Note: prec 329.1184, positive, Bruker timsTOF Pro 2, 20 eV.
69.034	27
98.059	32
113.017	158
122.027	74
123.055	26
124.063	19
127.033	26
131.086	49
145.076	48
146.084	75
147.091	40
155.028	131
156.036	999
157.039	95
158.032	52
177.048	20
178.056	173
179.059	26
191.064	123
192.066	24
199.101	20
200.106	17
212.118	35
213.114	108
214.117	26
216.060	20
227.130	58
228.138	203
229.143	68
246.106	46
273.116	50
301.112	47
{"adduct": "[M+H]+", "neutral_mass": "328.1106", "formula": "C15H16N6OS", "precursor_ion": "C15H17N6OS+", "groups": "thioether; benzene ring", "smiles": "Cc1ccc(C)c(-n2nnnc2SCc2nnc(C3CC3)o2)c1"}
